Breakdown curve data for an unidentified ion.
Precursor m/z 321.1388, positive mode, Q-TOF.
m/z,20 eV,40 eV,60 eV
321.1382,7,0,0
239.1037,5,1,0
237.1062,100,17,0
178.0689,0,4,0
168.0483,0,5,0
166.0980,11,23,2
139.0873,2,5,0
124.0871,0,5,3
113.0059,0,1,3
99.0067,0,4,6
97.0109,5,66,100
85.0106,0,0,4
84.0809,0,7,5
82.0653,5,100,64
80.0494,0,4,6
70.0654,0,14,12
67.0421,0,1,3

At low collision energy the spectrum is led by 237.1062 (C12H17N2OS+); at high energy, 97.0109 (C5H5S+) takes over.
adduct	[M+H]+
formula	C15H20N4O2S
smiles	Cc1nc(C2CCCN2CC(=O)N(C)Cc2ccsc2)no1
